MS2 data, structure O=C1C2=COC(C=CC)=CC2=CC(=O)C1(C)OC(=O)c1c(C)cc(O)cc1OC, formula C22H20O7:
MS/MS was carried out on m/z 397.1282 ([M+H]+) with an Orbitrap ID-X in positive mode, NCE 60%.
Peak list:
# ABUNDANT
165.0547
# LESS ABUNDANT
122.0361, 150.0311
# LOW ABUNDANCE
79.0540, 107.0490, 125.0595, 168.0418
